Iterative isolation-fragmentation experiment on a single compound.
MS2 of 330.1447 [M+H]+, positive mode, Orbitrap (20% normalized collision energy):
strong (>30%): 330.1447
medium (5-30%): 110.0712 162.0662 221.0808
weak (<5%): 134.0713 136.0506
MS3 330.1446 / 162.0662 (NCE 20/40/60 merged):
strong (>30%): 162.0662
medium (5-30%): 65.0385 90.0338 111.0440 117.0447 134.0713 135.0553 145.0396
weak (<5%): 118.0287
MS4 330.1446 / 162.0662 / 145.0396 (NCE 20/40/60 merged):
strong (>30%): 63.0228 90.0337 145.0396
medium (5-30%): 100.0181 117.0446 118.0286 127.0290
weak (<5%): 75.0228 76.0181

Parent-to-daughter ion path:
C17H20N3O4+, minus C9H12O3 gives C8H8N3O+, minus H3N gives C8H5N2O+
Composition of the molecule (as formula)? C17H19N3O4. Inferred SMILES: COc1cc(C2CC(=O)c3cnc(N)nc3C2)cc(OC)c1OC. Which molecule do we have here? 2-amino-7-(3,4,5-trimethoxyphenyl)-7,8-dihydroquinazolin-5(6H)-one.
